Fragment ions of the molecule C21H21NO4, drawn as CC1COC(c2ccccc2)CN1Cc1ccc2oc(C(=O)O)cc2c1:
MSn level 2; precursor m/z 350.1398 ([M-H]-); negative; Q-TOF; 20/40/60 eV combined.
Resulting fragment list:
Tall, over 30%	306.1510 [C20H20NO2-]
Medium, 5 to 30%	129.0344 [C9H5O-], 130.0422 [C9H6O-]
Short, up to 5%	101.0398 [C8H5-]
Collision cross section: 201.3
